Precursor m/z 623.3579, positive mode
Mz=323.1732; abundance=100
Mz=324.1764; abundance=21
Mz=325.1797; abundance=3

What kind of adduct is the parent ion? [2M+Na]+. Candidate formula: C18H24N2O2. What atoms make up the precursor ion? C36H48N4NaO4+. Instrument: Bruker timsTOF Pro 2. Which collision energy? 20/40/60 eV combined. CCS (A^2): 247.9.
